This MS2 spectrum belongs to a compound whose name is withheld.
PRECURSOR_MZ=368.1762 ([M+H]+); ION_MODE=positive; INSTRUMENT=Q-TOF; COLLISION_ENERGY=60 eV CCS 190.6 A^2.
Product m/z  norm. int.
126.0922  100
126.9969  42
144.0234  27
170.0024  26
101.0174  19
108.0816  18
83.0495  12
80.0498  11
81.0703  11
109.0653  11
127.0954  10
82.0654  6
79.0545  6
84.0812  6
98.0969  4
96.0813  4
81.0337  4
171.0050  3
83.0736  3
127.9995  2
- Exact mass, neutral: 367.1678
- Precursor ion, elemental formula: C16H26N5O3S+
- Annotated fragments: 144.0234 C4H6N3OS+; 126.9969 C4H3N2OS+; 126.0922 C7H12NO+
- Fragment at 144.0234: C4H6N3OS+
- If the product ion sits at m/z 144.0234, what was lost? C12H20N2O2
- Formula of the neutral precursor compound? C16H25N5O3S
- How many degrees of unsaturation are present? 7
- Functional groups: amide, urea, piperidine, thiazole
- Candidate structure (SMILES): C1CCC(CC(=O)Nc2ncc(C(N)=O)s2)CN1C(=O)NCC(C)C
